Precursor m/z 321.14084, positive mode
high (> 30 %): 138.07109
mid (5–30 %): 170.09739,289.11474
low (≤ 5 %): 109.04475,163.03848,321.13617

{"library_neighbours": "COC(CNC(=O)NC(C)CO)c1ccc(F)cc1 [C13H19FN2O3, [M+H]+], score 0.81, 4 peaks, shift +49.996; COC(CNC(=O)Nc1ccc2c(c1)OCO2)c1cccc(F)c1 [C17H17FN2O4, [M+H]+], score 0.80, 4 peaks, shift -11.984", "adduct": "[M+H]+", "neutral_mass": "320.1336", "formula": "C17H18F2N2O2", "fragments": "289.11474 C16H15F2N2O+, 170.09739 C9H13FNO+, 138.07109 C8H9FN+", "neutral_losses": "CH4O (methanol) to 289.11474", "diagnostic_ions": "109.04475 = fluorobenzyl", "smiles": "COC(CNC(=O)NCc1ccc(F)cc1)c1cccc(F)c1", "instrument": "Orbitrap ID-X", "collision_energy": "NCE 20"}
